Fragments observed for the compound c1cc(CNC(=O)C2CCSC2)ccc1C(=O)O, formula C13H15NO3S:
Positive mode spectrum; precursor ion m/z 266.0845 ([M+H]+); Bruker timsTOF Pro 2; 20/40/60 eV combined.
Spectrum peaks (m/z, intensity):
87.0268:100 [C4H7S+]
135.0446:81 [C8H7O2+]
107.0498:68 [C7H7O+]
134.0611:49 [C8H8NO+]
266.0845:19 [C13H16NO3S+]
77.0389:16 [C6H5+]
152.0715:15 [C8H10NO2+]
89.0390:6 [C7H5+]
Collision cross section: 165.0
